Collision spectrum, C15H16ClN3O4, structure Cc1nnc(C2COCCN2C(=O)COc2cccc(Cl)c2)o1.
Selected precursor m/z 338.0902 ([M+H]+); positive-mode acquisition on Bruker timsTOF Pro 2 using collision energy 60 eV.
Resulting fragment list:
111.0004:999 77.0390:258 98.0606:139 141.0102:127 75.0233:113 113.0157:112 86.0603:91 70.0289:71 127.0627:47 139.0061:35 85.0522:30 74.0153:22
CCS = 168.4
